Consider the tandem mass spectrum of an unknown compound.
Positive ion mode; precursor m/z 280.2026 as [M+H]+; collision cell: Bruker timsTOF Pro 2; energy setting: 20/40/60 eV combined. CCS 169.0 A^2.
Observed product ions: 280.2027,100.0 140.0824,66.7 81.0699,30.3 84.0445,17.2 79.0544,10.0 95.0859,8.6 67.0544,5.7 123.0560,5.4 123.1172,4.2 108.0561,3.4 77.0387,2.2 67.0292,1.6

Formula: C15H25N3O2
Groups: alcohol, methoxy, aniline nitrogen, pyrimidine
Smiles: COc1cc(C)nc(NC(CCO)C2CCCCC2)n1
